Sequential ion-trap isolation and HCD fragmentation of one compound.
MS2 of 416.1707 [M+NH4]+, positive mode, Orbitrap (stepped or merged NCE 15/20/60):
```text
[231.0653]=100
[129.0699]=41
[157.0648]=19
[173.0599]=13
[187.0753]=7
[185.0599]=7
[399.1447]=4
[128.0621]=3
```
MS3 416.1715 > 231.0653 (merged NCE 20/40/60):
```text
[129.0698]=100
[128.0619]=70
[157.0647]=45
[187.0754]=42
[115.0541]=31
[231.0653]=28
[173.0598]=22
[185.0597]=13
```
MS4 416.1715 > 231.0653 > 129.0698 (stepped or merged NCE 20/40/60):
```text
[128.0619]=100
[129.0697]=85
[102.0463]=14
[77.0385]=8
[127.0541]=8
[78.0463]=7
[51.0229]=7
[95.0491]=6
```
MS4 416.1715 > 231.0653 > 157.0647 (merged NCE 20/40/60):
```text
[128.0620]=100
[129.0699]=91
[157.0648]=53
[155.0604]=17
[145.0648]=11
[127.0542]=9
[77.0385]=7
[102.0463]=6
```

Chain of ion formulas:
C22H26NO7+ -(C9H15NO3)-> C13H11O4+ -(C3H2O4)-> C10H9+
C22H26NO7+ -(C9H15NO3)-> C13H11O4+ -(C2H2O3)-> C11H9O+
Formula	C22H22O7
Name	Deoxypodophyllotoxin
Smiles	COc1cc(C2c3cc4c(cc3CC3COC(=O)C32)OCO4)cc(OC)c1OC
